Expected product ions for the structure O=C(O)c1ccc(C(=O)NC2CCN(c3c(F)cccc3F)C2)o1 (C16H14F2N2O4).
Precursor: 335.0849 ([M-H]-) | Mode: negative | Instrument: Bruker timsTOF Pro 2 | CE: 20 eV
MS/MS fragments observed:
abundant [over 30%]: m/z 291.094 [C15H13F2N2O2-]
less abundant [5 to 30%]: m/z 110.024 [C5H4NO2-]	271.088 [C15H12FN2O2-]
low abundance [up to 5%]: m/z 128.032 [C6H4F2N-]	150.056 [C8H8NO2-]	243.092 [C14H12FN2O-]	112.021	162.056 [C9H8NO2-]	177.083 [C10H10FN2-]
